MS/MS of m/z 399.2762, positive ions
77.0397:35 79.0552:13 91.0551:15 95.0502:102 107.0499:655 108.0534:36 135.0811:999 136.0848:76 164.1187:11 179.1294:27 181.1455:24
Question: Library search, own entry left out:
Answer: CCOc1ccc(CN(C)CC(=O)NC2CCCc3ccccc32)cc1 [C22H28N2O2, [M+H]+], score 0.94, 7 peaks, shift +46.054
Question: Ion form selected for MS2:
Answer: [M+H]+
Question: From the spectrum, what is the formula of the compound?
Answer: C23H34N4O2
Question: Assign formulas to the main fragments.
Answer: 135.0811 C9H11O+; 107.0499 C7H7O+; 95.0502 C6H7O+; 77.0397 C6H5+
Question: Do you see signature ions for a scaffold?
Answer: 77.0397 = phenyl
Question: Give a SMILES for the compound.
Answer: CCc1nc(C2CCN(C(=O)C(C)(C)c3ccc(OCC(C)C)cc3)CC2)n[nH]1
Question: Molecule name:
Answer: 1-[4-(5-ethyl-1H-1,2,4-triazol-3-yl)piperidin-1-yl]-2-methyl-2-[4-(2-methylpropoxy)phenyl]propan-1-one
Question: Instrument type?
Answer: Bruker timsTOF Pro 2
Question: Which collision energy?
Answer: 60 eV
Question: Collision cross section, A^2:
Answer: 203.9
